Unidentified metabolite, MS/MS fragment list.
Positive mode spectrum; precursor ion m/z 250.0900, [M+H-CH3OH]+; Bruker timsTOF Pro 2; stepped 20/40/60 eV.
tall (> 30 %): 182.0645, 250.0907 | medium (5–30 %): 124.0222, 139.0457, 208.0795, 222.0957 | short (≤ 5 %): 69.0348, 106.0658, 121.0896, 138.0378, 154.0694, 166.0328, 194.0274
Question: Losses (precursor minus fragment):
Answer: CO (carbon monoxide) to 222.0957
Question: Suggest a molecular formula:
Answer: C14H19NO3S
Question: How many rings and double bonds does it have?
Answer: 6
Question: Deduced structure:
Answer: COC(=O)c1cc(C(C)(C)C)sc1NC(=O)C1CC1
